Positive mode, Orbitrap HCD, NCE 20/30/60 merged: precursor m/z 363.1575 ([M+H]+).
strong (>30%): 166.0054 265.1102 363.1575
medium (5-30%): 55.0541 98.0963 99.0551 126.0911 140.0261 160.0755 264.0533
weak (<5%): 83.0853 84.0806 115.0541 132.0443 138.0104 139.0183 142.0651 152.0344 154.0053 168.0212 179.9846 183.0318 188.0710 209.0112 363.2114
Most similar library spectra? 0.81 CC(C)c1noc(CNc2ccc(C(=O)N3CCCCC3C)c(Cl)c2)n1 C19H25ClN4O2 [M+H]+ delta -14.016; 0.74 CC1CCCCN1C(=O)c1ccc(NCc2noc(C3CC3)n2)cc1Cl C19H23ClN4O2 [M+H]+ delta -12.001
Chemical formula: C18H23ClN4O2
Major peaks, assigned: 265.1102 C14H18ClN2O+, 264.0533 C12H11ClN3O2+, 166.0054 C8H5ClNO+, 160.0755 C10H10NO+, 140.0261 C7H7ClN+, 126.0911 C7H12NO+, 99.0551 C4H7N2O+, 55.0541 C4H7+
What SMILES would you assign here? CCc1nnc(CNc2ccc(C(=O)N3CCCCC3C)c(Cl)c2)o1
